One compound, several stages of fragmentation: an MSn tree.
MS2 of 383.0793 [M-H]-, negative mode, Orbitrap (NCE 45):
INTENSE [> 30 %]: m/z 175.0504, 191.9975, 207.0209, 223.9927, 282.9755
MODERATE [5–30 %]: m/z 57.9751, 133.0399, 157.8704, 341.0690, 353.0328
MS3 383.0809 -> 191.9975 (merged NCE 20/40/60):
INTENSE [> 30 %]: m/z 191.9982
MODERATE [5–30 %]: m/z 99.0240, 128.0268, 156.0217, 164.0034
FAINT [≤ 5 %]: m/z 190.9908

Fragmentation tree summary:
C20H16ClN2O4- -(C10H11N2O2)-> C10H5ClO2-
Determine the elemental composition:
C20H17ClN2O4
Putative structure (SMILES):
Clc1cc2c(c(OC)c1)OC=CC(C(=O)Nc1ccc(NC(C)=O)cc1)=C2
